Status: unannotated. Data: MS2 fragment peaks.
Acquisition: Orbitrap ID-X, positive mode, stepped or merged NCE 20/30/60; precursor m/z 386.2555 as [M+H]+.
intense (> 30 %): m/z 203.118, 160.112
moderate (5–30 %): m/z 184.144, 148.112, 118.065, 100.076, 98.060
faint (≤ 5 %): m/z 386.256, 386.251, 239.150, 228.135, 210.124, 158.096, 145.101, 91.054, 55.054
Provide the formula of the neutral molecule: C21H31N5O2. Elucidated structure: O=C(NCc1ccccc1N1CCCC1)N1CCN(C(=O)N2CCCC2)CC1.
